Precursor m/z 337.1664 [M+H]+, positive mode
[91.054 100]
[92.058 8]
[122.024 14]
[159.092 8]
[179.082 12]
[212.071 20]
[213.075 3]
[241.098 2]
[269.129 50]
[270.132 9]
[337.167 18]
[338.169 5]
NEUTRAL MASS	336.1586
FORMULA	C19H20N4O2
FRAGMENTS	269.129 C16H17N2O2+, 212.071 C13H10NO2+, 179.082 C9H11N2O2+, 122.024 C6H4NO2+, 91.054 C7H7+
SMILES	O=C(NCCCn1ccnc1)c1ccc(OCc2ccccc2)nc1
INSTRUMENT	Bruker timsTOF Pro 2
COLLISION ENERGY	20/40/60 eV combined
CCS	190.6
